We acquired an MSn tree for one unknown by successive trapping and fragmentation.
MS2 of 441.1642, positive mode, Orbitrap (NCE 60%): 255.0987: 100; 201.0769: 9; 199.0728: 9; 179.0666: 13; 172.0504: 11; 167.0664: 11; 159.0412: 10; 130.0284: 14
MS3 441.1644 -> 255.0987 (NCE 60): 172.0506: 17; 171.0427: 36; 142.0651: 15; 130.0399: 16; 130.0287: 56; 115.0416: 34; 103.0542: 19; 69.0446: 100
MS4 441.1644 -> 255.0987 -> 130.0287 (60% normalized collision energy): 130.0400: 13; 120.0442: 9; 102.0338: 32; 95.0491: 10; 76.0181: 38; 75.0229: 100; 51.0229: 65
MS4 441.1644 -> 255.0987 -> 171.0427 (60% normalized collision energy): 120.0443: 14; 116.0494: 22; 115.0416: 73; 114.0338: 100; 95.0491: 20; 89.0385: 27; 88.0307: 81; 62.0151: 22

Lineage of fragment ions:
C22H20F3N6O+ -(C10H9F3)-> C12H11N6O+ -(C4H7N5)-> C8H4NO+
Q: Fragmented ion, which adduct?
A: [M+H]+
Q: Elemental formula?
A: C22H19F3N6O
Q: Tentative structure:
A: Cn1c(-c2n[nH]c(=O)c3ccccc23)nnc1N1CCC(c2ccc(C(F)(F)F)cc2)C1
